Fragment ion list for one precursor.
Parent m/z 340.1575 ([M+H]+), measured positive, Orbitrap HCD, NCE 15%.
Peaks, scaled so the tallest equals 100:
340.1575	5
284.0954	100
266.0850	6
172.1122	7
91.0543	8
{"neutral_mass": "339.1504", "diagnostic_ions": "91.0543 = benzyl/tropylium", "formula": "C17H25NO4S", "rdbe": "6", "groups": "carbamate; benzene ring; piperidine", "smiles": "CC(C)COC(=O)N1CCC(S(=O)(=O)Cc2ccccc2)CC1", "name": "isobutyl 4-(benzylsulfonyl)piperidine-1-carboxylate"}
